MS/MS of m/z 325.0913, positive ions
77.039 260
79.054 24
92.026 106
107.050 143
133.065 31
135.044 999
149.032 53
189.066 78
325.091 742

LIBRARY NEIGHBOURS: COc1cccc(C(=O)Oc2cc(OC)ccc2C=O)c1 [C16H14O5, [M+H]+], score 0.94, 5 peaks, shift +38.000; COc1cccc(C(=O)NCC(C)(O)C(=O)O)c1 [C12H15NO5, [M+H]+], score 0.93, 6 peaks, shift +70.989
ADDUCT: [M+H]+
CANDIDATE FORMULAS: C16H15ClF2N2O (-0.2 ppm), C14H11F3N4O2 (+1.9 ppm), C12H17FO9 (-5.1 ppm), C8H14ClFN8O3 (-6.5 ppm), C12H10F6N4 (+9.4 ppm); 77 CHNOPSFCl formulas within 10 ppm
FORMULA: C14H11F3N4O2
FRAGMENTS: 189.066 C10H9N2O2+, 107.050 C7H7O+, 77.039 C6H5+
GROUPS: methoxy, benzene ring, pyrazole, trifluoromethyl
SMILES: COc1ccc(-c2nnc(Cn3ccc(C(F)(F)F)n3)o2)cc1
INSTRUMENT: Bruker timsTOF Pro 2
COLLISION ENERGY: 20/40/60 eV combined
CCS: 172.2
